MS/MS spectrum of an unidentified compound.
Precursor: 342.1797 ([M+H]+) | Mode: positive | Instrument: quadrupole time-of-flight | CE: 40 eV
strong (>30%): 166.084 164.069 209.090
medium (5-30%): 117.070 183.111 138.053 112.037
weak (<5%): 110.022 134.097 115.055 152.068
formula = C17H22F3N3O
smiles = C(NC(=O)NC1Cc2ccccc2C1)C1CCN(CC(F)(F)F)C1
